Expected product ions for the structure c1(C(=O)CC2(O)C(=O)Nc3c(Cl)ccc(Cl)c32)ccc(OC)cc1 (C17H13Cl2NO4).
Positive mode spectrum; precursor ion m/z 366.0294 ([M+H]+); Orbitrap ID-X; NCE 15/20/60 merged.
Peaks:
> 30 %: m/z 135.0440
5–30 %: m/z 95.0490 125.0596
≤ 5 %: m/z 213.9827 92.0256
